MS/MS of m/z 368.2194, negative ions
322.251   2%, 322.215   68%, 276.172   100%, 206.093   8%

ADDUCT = [M+HCOO]-
NEUTRAL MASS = 323.2209
FORMULA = C17H29N3O3
SMILES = CCOC1CC(O)(CNC(=O)Cc2c(C)nn(C)c2C)C1(C)C
INSTRUMENT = Bruker timsTOF Pro 2
COLLISION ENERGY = 20 eV
CCS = 194.2
